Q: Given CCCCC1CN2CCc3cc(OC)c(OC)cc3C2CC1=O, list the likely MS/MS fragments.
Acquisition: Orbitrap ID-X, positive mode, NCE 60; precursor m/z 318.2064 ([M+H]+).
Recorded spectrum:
Mass = 105.0694, 112.1117, 121.0643, 146.0718, 150.0672, 159.0803, 160.0879, 165.0907, 176.0830, 177.0915, 190.0857, 191.1065, 192.1016, 205.1099, 220.1332
rel_int = 12.9, 17.5, 20.2, 11.5, 37.7, 14.1, 100.0, 68.1, 51.7, 14.6, 31.9, 82.5, 22.3, 12.4, 15.9
assignment = C8H9+, C7H14N+, C8H9O+, C10H10O+, C9H10O2+, C11H11O+, C11H12O+, C10H13O2+, C11H12O2+, C11H13O2+, C11H12NO2+, C12H15O2+, C11H14NO2+, C12H15NO2+, C13H18NO2+
